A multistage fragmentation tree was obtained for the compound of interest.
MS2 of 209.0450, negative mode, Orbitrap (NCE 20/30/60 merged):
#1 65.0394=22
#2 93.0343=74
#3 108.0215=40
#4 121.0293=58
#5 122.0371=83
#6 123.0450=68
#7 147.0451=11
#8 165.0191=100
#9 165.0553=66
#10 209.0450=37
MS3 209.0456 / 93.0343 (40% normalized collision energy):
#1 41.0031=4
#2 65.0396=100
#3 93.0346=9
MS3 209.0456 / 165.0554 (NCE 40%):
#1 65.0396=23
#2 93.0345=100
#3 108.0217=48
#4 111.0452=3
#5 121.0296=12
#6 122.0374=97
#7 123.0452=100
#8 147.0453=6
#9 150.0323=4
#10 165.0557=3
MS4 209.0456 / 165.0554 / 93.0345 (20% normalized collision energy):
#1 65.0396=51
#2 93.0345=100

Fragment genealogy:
C10H9O5-, minus C4H4O4 gives C6H5O-
C10H9O5-, minus CO2 gives C9H9O3-, minus C3H4O2 gives C6H5O-
Precursor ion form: [M-H]-. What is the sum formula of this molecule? C10H10O5. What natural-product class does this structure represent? Shikimates and Phenylpropanoids > Coumarins > Isocoumarins. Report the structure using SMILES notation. CC1OC(=O)c2c(O)ccc(O)c2C1O.
